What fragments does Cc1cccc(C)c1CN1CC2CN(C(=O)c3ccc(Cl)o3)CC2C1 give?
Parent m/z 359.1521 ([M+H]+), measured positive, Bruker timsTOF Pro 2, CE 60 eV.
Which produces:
{77.039; 7 / 91.055; 39 / 93.071; 4 / 103.055; 9 / 104.063; 9 / 115.055; 4 / 117.071; 12 / 119.086; 100}
Ion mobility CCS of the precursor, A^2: 186.8
